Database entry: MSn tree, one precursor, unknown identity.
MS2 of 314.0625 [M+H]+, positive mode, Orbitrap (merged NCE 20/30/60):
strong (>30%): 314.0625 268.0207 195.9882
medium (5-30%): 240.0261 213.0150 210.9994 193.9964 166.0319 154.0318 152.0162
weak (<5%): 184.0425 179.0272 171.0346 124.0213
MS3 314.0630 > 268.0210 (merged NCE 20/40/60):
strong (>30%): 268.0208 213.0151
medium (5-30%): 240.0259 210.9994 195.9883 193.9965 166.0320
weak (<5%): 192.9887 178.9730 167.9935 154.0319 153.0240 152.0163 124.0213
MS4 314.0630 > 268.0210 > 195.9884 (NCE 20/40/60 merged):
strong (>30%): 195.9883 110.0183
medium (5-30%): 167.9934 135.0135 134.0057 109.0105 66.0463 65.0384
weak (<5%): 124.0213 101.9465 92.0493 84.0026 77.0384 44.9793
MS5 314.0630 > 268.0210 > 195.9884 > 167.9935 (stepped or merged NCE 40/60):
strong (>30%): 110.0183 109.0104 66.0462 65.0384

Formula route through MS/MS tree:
C12H16N3O3S2+ -(C2H6O)-> C10H10N3O2S2+ -(C2H4N2O)-> C8H6NOS2+ -(CO)-> C7H6NS2+
formula	C12H15N3O3S2
smiles	c1(=O)c2c(C)c(C)sc2nc(SCC(=O)OCC)n1N
name	ethyl [(3-amino-5,6-dimethyl-4-oxo-3,4-dihydrothieno[2,3-d]pyrimidin-2-yl)sulfanyl]acetate
